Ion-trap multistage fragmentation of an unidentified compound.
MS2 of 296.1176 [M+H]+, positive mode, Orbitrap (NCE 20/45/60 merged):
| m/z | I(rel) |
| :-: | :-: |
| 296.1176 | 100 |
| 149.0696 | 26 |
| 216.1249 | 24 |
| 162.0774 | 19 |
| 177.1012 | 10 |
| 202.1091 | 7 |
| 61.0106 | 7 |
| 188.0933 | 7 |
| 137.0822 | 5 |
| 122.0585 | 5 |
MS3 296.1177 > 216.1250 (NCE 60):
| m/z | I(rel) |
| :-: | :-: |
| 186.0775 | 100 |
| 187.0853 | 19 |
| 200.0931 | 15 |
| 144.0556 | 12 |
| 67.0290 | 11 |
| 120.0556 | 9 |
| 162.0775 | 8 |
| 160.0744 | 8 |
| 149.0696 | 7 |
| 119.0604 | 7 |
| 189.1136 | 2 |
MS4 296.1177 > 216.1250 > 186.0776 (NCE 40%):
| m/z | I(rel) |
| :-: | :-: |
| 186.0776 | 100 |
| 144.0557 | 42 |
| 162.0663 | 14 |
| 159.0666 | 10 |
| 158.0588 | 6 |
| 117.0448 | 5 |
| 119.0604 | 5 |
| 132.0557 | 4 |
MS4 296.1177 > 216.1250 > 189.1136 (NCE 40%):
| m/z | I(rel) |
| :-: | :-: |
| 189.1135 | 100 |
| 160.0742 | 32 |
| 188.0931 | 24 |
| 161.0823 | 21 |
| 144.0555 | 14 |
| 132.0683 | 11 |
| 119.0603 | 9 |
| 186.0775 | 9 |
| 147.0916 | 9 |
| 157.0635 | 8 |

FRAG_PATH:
C12H18N5O2S+ -(CH4O2S)-> C11H14N5+ -(C2H6)-> C9H8N5+
C12H18N5O2S+ -(CH4O2S)-> C11H14N5+ -(CHN)-> C10H13N4+
Q: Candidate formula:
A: C12H17N5O2S
Q: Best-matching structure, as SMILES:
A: CCCc1cc(N2CC(S(C)(=O)=O)C2)n2ncnc2n1
Q: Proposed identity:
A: 3-methanesulfonyl-1-{5-propyl-[1,2,4]triazolo[1,5-a]pyrimidin-7-yl}azetidine
